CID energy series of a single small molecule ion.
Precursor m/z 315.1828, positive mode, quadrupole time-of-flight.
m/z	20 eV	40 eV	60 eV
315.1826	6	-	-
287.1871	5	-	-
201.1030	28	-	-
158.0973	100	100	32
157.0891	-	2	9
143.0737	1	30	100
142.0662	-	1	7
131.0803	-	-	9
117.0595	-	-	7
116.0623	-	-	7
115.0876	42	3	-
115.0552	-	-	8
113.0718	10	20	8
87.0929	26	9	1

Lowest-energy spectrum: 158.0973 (C11H12N+) on top. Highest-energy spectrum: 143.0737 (C10H9N+) on top.
Question: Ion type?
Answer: [M+H]+
Question: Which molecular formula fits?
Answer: C17H22N4O2
Question: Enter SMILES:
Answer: N1(C(=O)NCCc2c[nH]c3cc(C)ccc23)CCNC(=O)C1C
